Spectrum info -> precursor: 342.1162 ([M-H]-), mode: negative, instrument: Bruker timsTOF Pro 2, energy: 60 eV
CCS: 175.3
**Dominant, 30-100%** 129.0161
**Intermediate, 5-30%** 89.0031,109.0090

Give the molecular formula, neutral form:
C16H19F2NO5
Which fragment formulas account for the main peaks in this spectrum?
129.0161 C6H3F2O-, 109.0090 C6H2FO-, 89.0031 C6HO-
List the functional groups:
carboxylic acid; amide; benzene ring; morpholine; aryl fluoride
Structure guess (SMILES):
O=C(O)CC1CN(C(=O)CCCOc2ccc(F)cc2F)CCO1
